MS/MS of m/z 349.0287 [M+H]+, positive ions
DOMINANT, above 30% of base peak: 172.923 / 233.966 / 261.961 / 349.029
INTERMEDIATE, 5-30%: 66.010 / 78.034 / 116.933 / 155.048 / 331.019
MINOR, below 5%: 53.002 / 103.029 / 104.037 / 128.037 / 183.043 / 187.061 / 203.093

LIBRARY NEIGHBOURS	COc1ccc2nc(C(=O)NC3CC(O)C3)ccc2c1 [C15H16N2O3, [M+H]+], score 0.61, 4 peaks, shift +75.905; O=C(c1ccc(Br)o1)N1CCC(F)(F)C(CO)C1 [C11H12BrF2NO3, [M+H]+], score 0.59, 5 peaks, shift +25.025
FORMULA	C14H13BrN4O2
NEUTRAL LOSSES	H2O (water) to 331.019
RDBE	10
SMILES	CC(C)c1nc2c(NC(=O)c3ccc(Br)o3)cccn2n1
NAME	5-BROMO-N-[2-(PROPAN-2-YL)-[1,2,4]TRIAZOLO[1,5-A]PYRIDIN-8-YL]FURAN-2-CARBOXAMIDE
INSTRUMENT	Orbitrap ID-X, MSn scans merged into one pseudo-MS2
COLLISION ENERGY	merged NCE 20/40/45/60
